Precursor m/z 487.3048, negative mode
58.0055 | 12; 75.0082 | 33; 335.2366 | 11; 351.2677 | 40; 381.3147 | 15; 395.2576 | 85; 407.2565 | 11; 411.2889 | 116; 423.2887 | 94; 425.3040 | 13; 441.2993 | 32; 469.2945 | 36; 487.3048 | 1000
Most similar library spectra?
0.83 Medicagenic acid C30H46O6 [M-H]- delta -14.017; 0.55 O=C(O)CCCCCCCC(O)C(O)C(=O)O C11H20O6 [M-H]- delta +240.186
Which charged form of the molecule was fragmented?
[M-H]-
Monoisotopic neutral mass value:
488.3138
What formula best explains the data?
C29H44O6
Single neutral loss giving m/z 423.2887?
CH4O3
What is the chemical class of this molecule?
Steroids and steroid derivatives / Hydroxysteroids
Classification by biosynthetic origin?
Terpenoids > Triterpenoids > Oleanane triterpenoids
Functional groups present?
carboxylic acid; alcohol
Canonical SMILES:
CC12CCC3C(C)(CC(O)C(O)C3(C)C(=O)O)C1CCC1=C2CCC2(C(=O)O)CCC(C)(C)CC12
Name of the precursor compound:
Polygalic acid
MS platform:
Orbitrap ID-X, MSn scans merged into one pseudo-MS2
Energy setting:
NCE 20/40/45/60 merged
